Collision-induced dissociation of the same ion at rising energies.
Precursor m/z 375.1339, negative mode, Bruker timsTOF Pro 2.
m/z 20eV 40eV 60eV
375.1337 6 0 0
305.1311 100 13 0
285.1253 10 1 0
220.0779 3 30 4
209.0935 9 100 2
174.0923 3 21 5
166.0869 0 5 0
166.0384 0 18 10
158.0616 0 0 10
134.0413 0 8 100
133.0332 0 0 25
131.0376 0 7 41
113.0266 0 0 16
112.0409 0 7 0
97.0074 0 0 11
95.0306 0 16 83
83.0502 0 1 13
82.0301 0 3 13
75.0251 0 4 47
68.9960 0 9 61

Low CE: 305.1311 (C16H18FN2O3-) most intense. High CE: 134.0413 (C8H5FN-) most intense.
1. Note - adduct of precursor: [M-H]-
2. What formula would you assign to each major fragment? 305.1311 C16H18FN2O3-; 220.0779 C12H11FNO2-; 209.0935 C10H13N2O3-; 174.0923 C11H12NO-; 134.0413 C8H5FN-; 133.0332 C8H4FN-; 131.0376 C8H5NO-; 95.0306 C6H4F-
3. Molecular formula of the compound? C17H20F4N2O3
4. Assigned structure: CC(C)C(NC(=O)c1ccccc1F)C(=O)N1CCC(O)(C(F)(F)F)C1
